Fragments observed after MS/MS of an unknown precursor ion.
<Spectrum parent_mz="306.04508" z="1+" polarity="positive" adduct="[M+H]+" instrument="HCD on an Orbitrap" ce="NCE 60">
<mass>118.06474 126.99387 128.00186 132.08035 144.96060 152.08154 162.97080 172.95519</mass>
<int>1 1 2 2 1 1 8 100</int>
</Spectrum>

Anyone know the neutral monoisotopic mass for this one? 305.0374. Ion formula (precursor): C16H14Cl2NO+. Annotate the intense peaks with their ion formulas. 172.95519 C7H3Cl2O+. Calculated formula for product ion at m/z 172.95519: C7H3Cl2O+. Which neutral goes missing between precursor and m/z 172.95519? C9H11N. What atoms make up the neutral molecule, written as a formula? C16H13Cl2NO. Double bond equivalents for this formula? 10. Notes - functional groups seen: amide; benzene ring; aryl chloride. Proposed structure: CC1Cc2ccccc2N1C(=O)c1ccc(Cl)c(Cl)c1.
